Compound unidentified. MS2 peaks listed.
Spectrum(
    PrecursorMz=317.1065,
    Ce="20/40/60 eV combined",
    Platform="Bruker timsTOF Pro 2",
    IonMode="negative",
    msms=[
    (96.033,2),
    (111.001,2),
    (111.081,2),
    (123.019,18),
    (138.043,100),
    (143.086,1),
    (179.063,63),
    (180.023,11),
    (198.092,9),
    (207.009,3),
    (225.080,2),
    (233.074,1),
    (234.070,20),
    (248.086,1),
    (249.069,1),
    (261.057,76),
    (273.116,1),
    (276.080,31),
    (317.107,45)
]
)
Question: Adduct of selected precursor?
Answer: [M-H]-
Question: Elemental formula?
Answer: C17H19ClN2O2
Question: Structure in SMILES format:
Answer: C1CCCC1(C(=O)Nc1c(C)noc1C)c1cccc(Cl)c1
Question: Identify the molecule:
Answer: 1-(3-chlorophenyl)-N-(3,5-dimethyl-1,2-oxazol-4-yl)cyclopentane-1-carboxamide
